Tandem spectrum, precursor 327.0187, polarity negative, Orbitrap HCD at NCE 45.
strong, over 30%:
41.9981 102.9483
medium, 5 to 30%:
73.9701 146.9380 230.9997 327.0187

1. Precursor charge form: [M-H]-
2. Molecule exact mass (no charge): 328.0260
3. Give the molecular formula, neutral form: C11H12ClF3N2O2S
4. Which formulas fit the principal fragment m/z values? 230.9997 C8H8ClN2O2S-, 41.9981 CNO-
5. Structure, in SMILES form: O=C(c1s[nH]c(=O)c1Cl)N(CCC(F)(F)F)CC1CC1
